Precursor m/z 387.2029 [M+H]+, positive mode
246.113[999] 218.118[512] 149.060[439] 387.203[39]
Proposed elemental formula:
C20H26N4O4
Q: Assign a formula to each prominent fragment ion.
246.113 C14H16NO3+; 218.118 C13H16NO2+; 149.060 C9H9O2+
Please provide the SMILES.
CCOc1ccccc1C(=O)N1CCCC1C(=O)Nc1cnn(CCOC)c1
Instrument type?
Orbitrap ID-X
Collision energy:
NCE 15
